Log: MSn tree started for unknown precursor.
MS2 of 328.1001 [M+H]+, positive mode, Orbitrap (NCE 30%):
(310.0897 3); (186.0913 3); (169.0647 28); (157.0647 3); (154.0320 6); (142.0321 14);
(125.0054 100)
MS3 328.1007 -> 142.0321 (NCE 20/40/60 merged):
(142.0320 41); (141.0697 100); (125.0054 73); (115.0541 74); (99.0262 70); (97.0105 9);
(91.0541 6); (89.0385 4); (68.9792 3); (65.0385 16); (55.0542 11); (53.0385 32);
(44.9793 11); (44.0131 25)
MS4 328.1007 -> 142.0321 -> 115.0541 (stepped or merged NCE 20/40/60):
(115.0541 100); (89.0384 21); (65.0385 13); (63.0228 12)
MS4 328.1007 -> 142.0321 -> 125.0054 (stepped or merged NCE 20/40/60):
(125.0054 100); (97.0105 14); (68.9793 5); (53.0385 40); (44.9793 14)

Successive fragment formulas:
C18H18NO3S+ -(C12H10O2)-> C6H8NOS+ -(H3N)-> C6H5OS+
Question: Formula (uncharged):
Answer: C18H17NO3S
Question: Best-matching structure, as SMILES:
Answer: Cc1csc(C(=O)N2CCC3(CC2)OC(=O)c2ccccc23)c1
